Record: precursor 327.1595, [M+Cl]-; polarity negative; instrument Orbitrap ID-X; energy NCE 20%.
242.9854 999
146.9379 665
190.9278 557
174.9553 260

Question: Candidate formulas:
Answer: C15H24N4O2 (+0.6 ppm), C15H32OS2 (+2.2 ppm), C12H25FN4O3 (-3.3 ppm), C10H25ClN8 (+3.5 ppm); 5 CHNOPSFCl formulas within 5 ppm
Question: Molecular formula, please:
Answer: C15H24N4O2
Question: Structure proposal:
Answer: CC(Cn1cc(C2CC2)nn1)NC(=O)C1(C)CCCOC1
